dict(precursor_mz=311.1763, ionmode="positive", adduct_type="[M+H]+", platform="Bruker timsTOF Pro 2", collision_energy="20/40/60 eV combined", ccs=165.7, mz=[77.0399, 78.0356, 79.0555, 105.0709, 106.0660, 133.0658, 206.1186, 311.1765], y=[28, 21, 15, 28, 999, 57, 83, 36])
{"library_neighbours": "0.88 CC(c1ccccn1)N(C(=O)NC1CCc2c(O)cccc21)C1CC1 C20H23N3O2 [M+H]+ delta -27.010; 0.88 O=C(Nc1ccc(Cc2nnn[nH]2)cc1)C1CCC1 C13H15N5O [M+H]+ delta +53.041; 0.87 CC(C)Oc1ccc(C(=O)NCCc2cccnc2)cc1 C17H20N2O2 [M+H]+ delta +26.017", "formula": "C19H22N2O2", "fragments": "206.1186 C12H16NO2+, 133.0658 C9H9O+, 106.0660 C7H8N+", "smiles": "CN(CCc1ccncc1)C(=O)CC1CCOc2ccccc21"}
